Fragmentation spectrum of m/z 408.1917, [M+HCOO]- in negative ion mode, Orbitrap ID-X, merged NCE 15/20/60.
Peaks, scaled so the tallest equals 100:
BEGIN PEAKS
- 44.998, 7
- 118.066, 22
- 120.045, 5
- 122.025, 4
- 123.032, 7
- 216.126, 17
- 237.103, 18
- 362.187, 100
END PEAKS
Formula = C22H25N3O2
Smiles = O=C(CCC1CCNC1)Nc1ccc(C(=O)N2CCc3ccccc32)cc1
